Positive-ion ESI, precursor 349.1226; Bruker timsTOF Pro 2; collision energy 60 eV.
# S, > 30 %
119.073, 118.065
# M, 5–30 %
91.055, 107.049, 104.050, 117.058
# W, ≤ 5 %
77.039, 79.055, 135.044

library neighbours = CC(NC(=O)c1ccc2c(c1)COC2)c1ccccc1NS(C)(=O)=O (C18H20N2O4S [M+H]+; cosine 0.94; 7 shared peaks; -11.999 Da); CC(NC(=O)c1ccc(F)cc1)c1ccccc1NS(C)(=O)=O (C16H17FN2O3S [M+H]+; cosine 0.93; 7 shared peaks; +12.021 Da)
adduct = [M+H]+
candidate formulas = C13H27F2O2PS2 (-1.4 ppm), C17H20N2O4S (+2.7 ppm), C9H16F4N6O4 (-4.6 ppm), C13H24F3O3PS (+5.0 ppm), C11H21N6O3PS (+5.7 ppm); 95 CHNOPSFCl formulas within 10 ppm
formula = C17H20N2O4S
fragments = 119.073 C8H9N+, 118.065 C8H8N+, 107.049 C7H7O+, 104.050 C7H6N+, 91.055 C7H7+
diagnostic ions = 91.055 = benzyl/tropylium, 77.039 = phenyl
smiles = CC(NC(=O)Cc1ccccc1O)c1ccccc1NS(C)(=O)=O
name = 2-(2-hydroxyphenyl)-N-[1-(2-methanesulfonamidophenyl)ethyl]acetamide
